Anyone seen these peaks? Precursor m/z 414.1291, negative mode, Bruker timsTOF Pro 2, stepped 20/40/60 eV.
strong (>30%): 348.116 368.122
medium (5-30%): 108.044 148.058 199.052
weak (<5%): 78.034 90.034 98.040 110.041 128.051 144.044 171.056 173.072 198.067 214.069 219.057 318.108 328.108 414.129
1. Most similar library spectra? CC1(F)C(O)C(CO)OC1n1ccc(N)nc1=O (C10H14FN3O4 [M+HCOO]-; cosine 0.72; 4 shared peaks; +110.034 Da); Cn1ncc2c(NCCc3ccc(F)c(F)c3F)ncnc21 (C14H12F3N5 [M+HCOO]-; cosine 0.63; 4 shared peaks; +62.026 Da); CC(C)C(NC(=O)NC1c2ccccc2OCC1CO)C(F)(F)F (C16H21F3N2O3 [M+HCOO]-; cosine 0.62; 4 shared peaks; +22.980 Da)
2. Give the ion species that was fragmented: [M+HCOO]-
3. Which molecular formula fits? C17H18F3N3O3
4. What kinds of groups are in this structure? alcohol; urea; benzene ring; pyrrolidine; trifluoromethyl
5. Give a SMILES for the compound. O=C(NCc1coc(-c2ccccc2)n1)N1CC(CO)C(C(F)(F)F)C1
